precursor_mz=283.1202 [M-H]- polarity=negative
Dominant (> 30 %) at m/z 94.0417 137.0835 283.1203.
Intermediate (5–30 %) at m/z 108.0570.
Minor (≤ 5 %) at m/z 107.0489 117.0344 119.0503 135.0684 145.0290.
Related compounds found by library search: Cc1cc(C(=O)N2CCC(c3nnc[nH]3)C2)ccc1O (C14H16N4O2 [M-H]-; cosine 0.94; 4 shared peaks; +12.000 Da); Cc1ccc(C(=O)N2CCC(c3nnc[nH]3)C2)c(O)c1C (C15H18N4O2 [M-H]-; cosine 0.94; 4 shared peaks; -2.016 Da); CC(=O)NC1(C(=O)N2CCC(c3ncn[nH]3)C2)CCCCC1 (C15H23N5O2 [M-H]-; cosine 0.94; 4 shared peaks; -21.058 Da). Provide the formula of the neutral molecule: C15H16N4O2. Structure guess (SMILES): c1ccc2c(c1)CC(C(=O)N1CCC(c3nnc[nH]3)C1)O2. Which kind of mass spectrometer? Bruker timsTOF Pro 2. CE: 20/40/60 eV combined. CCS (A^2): 170.9.
